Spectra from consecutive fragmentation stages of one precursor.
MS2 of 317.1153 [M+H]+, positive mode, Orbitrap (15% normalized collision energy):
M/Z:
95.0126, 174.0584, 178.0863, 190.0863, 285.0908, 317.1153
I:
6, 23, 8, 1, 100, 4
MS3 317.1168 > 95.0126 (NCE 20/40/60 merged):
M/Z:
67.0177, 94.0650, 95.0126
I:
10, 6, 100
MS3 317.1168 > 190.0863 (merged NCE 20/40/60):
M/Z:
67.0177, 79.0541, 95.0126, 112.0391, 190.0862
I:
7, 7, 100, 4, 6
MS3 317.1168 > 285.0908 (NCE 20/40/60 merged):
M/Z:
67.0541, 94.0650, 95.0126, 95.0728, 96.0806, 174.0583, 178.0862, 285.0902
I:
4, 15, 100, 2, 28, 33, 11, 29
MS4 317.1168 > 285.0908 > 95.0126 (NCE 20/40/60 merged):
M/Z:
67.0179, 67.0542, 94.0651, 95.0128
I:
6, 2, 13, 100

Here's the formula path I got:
C13H21N2O5S+ -(C8H18N2O3S)-> C5H3O2+
C13H21N2O5S+ -(C2H9NO3S)-> C11H12NO2+
C13H21N2O5S+ -(CH4O)-> C12H17N2O4S+ -(C7H14N2O2S)-> C5H3O2+
formula: C13H20N2O5S
smiles: COC1(CNC(=O)c2ccoc2)CCN(S(C)(=O)=O)CC1
